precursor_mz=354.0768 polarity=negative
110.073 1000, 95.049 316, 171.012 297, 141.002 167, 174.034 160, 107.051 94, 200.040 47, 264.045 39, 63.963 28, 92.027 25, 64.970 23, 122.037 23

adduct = [M-H]-
formula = C14H17N3O6S
fragments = 174.034 C5H8N3O2S-, 171.012 C7H7O3S-, 110.073 C5H8N3-
smiles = COc1cc(S(=O)(=O)N(C)c2ccn(C)n2)cc(C(=O)O)c1OC
instrument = Bruker timsTOF Pro 2
collision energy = 40 eV
ccs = 185.9
